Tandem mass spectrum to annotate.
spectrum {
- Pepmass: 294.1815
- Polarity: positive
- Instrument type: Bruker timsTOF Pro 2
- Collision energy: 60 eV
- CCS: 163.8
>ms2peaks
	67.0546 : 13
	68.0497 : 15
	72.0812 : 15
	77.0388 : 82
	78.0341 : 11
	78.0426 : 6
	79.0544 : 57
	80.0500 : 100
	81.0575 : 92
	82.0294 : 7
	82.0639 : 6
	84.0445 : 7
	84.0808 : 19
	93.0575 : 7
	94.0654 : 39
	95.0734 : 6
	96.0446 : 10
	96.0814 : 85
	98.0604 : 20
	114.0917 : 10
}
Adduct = [M+H]+
Neutral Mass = 293.1739
Precursor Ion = C15H24N3O3+
Fragments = 96.0814 C6H10N+; 81.0575 C5H7N+; 80.0500 C5H6N+; 79.0544 C6H7+; 77.0388 C6H5+
Formula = C15H23N3O3
Rdbe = 6
Groups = lactam, urea
Smiles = C=CC1OCCC1NC(=O)NCC1CC(=O)N(C2CC2)C1
Name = rac-1-[(1-cyclopropyl-5-oxopyrrolidin-3-yl)methyl]-3-[(2R,3S)-2-ethenyloxolan-3-yl]urea
